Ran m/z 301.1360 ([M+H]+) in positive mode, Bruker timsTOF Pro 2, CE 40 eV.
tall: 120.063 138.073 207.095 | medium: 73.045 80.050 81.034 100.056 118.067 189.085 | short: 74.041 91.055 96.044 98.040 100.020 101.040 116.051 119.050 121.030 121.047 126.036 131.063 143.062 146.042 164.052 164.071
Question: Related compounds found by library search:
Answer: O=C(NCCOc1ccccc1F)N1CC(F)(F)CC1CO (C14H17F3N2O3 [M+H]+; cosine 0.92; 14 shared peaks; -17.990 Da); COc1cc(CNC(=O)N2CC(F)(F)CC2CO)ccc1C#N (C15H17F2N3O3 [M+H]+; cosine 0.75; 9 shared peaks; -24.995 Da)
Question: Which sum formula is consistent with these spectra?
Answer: C14H18F2N2O3
Question: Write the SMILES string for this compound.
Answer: O=C(NCCOc1ccccc1)N1CC(F)(F)CC1CO
